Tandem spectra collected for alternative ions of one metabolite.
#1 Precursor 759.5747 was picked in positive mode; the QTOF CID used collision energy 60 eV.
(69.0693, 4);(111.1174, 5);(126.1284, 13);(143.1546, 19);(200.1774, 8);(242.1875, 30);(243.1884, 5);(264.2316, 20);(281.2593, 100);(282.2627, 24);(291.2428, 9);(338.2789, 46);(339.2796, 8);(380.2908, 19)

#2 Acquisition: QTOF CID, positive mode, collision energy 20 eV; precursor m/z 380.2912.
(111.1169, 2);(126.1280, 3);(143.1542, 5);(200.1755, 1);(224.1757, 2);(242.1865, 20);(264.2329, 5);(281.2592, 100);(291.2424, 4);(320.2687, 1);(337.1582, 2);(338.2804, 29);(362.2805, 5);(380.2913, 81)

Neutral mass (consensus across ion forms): 379.2837 from 759.5747 as [2M+H]+; 379.2839 from 380.2912 as [M+H]+
Q: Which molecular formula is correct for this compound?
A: C21H37N3O3
Q: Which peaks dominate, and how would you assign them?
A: from the [M+H]+ precursor, 362.2805 C21H36N3O2+; 338.2804 C19H36N3O2+; 281.2592 C17H33N2O+; 242.1865 C12H24N3O2+; 143.1542 C8H19N2+
Q: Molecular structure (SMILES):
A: CC(=O)NCC(=O)NCC1CCC(CNC(=O)C2CC(C(C)(C)C)C2)CC1
